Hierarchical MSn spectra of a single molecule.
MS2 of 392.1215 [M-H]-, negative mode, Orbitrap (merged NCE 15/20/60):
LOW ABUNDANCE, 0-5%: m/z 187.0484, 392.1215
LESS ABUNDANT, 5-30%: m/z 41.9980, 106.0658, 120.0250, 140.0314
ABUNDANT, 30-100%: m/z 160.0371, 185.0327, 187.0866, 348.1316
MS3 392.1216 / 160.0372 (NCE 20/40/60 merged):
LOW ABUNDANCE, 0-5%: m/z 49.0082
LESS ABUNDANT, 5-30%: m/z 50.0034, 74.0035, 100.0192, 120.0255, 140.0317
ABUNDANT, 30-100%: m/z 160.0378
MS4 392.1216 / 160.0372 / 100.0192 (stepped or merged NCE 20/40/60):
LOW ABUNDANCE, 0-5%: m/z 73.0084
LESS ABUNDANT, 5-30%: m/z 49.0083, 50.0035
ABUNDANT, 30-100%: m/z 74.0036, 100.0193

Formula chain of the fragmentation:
C19H17F3N3O3-, minus C12H12N2O3 gives C7H5F3N-, minus F3H3 gives C7H2N-
1. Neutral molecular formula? C19H18F3N3O3
2. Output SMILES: Cc1ccc(N2CC(CNC(=O)Nc3ccccc3C(F)(F)F)OC2=O)cc1
